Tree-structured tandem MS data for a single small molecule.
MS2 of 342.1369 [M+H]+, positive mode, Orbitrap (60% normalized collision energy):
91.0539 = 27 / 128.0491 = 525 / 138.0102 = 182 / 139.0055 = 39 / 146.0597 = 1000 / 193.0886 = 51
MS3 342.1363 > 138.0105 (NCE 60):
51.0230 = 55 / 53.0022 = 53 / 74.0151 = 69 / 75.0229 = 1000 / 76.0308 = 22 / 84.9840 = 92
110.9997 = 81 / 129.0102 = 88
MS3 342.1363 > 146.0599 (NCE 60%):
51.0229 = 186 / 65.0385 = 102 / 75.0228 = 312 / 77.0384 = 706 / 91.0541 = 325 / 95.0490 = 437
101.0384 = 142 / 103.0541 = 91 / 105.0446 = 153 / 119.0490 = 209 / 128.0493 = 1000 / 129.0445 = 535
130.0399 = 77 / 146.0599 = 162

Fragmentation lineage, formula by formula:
C19H21ClN3O+ -(C12H16N2O)-> C7H5ClN+
C19H21ClN3O+ -(C10H13ClN2)-> C9H8NO+
FORMULA: C19H20ClN3O
SMILES: CC(C)NC(=O)N1CC(c2ccccc2)C(c2ccc(Cl)cc2)=N1
